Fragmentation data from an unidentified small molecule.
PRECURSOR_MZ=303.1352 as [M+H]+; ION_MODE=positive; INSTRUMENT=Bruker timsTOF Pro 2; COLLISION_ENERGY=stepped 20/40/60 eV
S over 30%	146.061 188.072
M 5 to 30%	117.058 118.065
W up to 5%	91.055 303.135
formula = C16H18N2O4
rdbe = 9
groups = carboxylic acid; amide; benzene ring
smiles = CC(=O)N1CCc2cc(C(=O)NC3CC(C(=O)O)C3)ccc21
